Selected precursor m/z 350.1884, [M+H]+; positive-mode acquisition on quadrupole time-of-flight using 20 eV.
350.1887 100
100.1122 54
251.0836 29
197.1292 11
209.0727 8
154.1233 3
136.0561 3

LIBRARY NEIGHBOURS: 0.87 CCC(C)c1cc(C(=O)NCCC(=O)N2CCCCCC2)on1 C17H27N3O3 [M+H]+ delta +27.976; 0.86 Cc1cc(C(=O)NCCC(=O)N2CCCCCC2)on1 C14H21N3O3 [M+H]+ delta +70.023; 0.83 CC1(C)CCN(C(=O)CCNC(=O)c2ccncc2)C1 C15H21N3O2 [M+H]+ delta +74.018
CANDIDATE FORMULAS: C13H27F4N3OS (+0.1 ppm), C13H28ClN7S (-1.2 ppm), C16H29FNO4P (-2.0 ppm), C18H24FN3O3 (+2.7 ppm), C11H21F2N9O2 (+7.1 ppm); 39 CHNOPSFCl formulas within 10 ppm
FORMULA: C18H24FN3O3
SMILES: C1CCN(C(=O)CCNC(=O)C(=O)Nc2ccc(C)c(F)c2)C(C)C1
NAME: N'-(3-fluoro-4-methylphenyl)-N-[3-(2-methylpiperidin-1-yl)-3-oxopropyl]ethanediamide
